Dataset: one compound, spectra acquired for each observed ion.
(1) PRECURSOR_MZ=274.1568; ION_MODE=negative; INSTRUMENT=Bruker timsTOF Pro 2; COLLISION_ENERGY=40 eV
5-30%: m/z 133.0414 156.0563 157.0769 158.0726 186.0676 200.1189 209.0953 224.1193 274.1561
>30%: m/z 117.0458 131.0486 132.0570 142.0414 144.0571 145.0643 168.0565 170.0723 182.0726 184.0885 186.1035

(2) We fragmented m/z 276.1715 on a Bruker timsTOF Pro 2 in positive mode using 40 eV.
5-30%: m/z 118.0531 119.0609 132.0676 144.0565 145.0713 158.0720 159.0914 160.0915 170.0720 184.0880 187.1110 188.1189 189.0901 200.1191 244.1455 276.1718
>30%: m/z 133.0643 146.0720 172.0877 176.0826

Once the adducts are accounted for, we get 275.1641 from 274.1568 as [M-H]-, 275.1642 from 276.1715 as [M+H]+.
Formula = C15H21N3O2
Fragments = from the [M-H]- precursor, 186.1035 C11H12N3-; 184.0885 C11H10N3-; 168.0565 C10H6N3-; 144.0571 C8H6N3-; 132.0570 C7H6N3-
Smiles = COCC1CN(c2nc3ccccc3[nH]2)CC(C)(C)O1
